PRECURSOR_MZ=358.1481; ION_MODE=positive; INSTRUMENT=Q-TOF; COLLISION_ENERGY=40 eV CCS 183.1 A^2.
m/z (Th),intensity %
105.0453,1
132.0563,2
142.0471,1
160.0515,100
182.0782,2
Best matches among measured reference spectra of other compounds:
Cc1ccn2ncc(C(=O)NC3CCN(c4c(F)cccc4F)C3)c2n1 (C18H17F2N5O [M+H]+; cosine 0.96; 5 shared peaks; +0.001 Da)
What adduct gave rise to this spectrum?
[M+H]+
Neutral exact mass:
357.1401
What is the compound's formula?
C18H17F2N5O
What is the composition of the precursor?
C18H18F2N5O+
What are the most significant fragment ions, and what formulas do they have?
160.0515 C8H6N3O+
Predicted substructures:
amide, aniline nitrogen, benzene ring, pyrrolidine, pyrazole, pyrimidine, aryl fluoride
Output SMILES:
Cc1ccn2ncc(C(=O)NC3CCN(c4ccc(F)cc4F)C3)c2n1
Proposed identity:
N-[1-(2,4-difluorophenyl)pyrrolidin-3-yl]-5-methylpyrazolo[1,5-a]pyrimidine-3-carboxamide
